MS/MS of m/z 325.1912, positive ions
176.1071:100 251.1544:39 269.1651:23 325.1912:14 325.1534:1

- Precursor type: [M+H]+
- Formula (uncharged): C20H24N2O2
- For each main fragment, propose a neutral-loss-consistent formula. 269.1651 C17H21N2O+; 251.1544 C17H19N2+; 176.1071 C11H14NO+
- Annotated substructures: amide, benzene ring
- Suggested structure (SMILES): c1ccccc1N(CCN(C(=O)CC)c1ccccc1)C(=O)CC
- Instrument: Orbitrap ID-X
- Energy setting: NCE 15%
